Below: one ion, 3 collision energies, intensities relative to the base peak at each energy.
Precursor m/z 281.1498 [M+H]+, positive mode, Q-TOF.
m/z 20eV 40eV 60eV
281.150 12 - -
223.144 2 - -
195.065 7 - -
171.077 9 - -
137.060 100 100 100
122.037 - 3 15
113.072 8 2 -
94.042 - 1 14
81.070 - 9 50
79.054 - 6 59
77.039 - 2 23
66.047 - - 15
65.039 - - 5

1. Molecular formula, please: C14H20N2O4
2. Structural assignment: c1(C)cc(C(=O)N2CCN(C(=O)CO)CC2)oc1CC
